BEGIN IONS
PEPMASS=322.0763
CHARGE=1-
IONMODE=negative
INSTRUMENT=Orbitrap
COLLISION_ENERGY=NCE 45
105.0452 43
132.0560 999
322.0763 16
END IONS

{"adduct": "[M-H]-", "formula": "C16H13N5OS", "smiles": "Cc1cn2nc(C(=O)Nc3nc4c(C)cccc4s3)ccc2n1"}
